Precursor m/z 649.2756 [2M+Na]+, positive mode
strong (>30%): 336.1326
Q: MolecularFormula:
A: C17H19N3O3
Q: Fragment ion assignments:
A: 336.1326 C17H19N3NaO3+
Q: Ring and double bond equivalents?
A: 10
Q: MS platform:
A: Bruker timsTOF Pro 2
Q: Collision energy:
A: 40 eV
Q: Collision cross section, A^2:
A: 263.6
